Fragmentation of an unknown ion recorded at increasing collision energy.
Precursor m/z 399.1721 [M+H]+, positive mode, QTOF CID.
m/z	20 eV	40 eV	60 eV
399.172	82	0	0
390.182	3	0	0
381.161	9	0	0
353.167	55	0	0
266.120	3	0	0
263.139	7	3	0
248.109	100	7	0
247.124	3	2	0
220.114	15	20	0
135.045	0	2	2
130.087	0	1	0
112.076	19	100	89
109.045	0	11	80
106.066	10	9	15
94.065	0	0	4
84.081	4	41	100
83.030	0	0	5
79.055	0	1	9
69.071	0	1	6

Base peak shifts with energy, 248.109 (C14H15FNO2+) first, then 84.081 (C5H10N+) at the top of the ramp.
{"formula": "C22H23FN2O4", "smiles": "O=C(NC(C(=O)O)c1ccccc1)C1CCCN(C(=O)Cc2ccc(F)cc2)C1"}
